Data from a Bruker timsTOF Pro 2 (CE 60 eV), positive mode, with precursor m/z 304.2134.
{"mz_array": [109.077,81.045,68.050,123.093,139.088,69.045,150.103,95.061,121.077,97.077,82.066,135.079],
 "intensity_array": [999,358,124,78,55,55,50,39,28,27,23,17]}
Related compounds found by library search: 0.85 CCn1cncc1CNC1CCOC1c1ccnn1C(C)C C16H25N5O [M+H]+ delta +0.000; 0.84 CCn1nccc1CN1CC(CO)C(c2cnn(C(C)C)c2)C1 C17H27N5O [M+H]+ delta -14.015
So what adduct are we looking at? [M+H]+
Which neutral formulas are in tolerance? C16H25N5O (+0.7 ppm), C13H26FN5O2 (-3.1 ppm), C11H25F4N5 (+5.0 ppm), C15H29NO5 (+5.1 ppm), C15H30ClN3O (-5.3 ppm); 8 CHNOPSFCl formulas within 10 ppm
Give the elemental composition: C16H25N5O
Fragment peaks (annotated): 109.077 C6H9N2+; 81.045 C4H5N2+; 68.050 C4H6N+
Which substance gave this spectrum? 3-(3,5-dimethyl-1H-pyrazol-4-yl)-4-{[1-(propan-2-yl)-1H-pyrazol-5-yl]methyl}morpholine
Structure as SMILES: Cc1n[nH]c(C)c1C1COCCN1Cc1ccnn1C(C)C
